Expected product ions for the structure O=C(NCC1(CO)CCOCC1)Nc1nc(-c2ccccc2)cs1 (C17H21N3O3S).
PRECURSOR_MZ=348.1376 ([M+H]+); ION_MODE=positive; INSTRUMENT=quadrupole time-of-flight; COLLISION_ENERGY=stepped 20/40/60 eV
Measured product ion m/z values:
TALL (> 30 %) at m/z 146.1181 [C7H16NO2+] 177.0490 [C9H9N2S+] 203.0285 [C10H7N2OS+].
MEDIUM (5–30 %) at m/z 91.0546 [C7H7+] 135.0270 348.1392 [C17H22N3O3S+].
SHORT (≤ 5 %) at m/z 129.0916 [C7H13O2+] 150.0381.
